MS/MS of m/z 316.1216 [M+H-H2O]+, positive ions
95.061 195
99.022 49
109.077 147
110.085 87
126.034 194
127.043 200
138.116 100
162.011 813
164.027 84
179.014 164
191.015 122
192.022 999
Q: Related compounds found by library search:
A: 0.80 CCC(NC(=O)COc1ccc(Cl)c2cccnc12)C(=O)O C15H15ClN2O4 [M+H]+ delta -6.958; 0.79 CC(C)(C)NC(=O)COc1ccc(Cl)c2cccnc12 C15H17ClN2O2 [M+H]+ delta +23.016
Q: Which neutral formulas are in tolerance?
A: C10H20ClN9S (-0.6 ppm), C17H20ClN3O2 (+1.5 ppm), C9H17FN9O2P (+6.6 ppm), C10H25ClN3O5P (+8.6 ppm); 57 CHNOPSFCl formulas within 10 ppm
Q: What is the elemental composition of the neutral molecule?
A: C17H20ClN3O2
Q: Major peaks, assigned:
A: 192.022 C10H7ClNO+, 162.011 C9H5ClN+, 127.043 C9H5N+
Q: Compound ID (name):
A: N-[1-(aminomethyl)cyclopentyl]-2-[(5-chloroquinolin-8-yl)oxy]acetamide
Q: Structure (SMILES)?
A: NCC1(NC(=O)COc2ccc(Cl)c3cccnc23)CCCC1
Q: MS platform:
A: Bruker timsTOF Pro 2
Q: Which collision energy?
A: 60 eV
Q: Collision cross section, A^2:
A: 180.2
